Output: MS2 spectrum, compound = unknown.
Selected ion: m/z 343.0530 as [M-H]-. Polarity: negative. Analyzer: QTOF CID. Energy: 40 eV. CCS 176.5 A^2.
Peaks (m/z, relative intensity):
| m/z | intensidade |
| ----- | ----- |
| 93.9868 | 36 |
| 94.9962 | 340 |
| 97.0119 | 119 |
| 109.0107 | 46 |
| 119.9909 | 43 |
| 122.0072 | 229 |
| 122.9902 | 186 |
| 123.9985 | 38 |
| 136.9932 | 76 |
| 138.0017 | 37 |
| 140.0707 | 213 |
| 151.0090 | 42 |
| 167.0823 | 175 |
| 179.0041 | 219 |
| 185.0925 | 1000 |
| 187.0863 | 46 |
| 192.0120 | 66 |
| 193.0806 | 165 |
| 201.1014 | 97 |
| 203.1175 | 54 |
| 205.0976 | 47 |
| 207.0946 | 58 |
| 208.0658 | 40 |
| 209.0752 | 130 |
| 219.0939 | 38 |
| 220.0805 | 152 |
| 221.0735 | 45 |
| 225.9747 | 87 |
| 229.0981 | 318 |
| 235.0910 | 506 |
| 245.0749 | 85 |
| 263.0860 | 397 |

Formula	C14H17ClN2O4S
Smiles	C(C(=O)NC1CCCCN(CC(=O)O)C1=O)c1ccc(Cl)s1
